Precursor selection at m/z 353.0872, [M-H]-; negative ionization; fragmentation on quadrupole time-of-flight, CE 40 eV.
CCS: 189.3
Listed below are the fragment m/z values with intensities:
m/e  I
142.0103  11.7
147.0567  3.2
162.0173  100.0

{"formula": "C15H13F3N4O3", "rdbe": "10", "smiles": "NC(=O)c1ccc(C(=O)NCCOc2ccc(C(F)(F)F)cn2)nc1", "name": "N2-(2-{[5-(trifluoromethyl)pyridin-2-yl]oxy}ethyl)pyridine-2,5-dicarboxamide"}
